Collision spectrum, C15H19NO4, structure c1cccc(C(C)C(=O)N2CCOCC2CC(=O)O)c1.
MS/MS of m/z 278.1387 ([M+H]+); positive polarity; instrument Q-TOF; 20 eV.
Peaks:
86.0605[30.3][C4H8NO+] 105.0703[93.6][C8H9+] 128.0716[3.5][C6H10NO2+] 146.0820[100.0][C6H12NO3+] 176.1077[2.0][C11H14NO+] 218.1188[19.8][C13H16NO2+] 260.1292[10.5][C15H18NO3+] 278.1399[10.9][C15H20NO4+]
